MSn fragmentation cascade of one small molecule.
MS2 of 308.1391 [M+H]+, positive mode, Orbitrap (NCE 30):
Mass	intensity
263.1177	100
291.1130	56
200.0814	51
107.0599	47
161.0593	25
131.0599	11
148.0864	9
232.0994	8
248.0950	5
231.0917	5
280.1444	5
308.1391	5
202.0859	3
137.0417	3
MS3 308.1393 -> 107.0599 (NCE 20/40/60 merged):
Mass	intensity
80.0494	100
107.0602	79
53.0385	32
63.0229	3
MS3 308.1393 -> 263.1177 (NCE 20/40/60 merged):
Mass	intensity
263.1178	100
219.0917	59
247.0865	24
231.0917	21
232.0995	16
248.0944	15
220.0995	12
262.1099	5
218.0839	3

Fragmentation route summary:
C18H18N3O2+ -(C12H11NO2)-> C6H7N2+
C18H18N3O2+ -(CH3NO)-> C17H15N2O+
1. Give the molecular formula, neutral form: C18H17N3O2
2. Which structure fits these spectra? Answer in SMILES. O=C1NCC2=C1C(c1ccc(OC)cc1)Nc1ccccc1N2
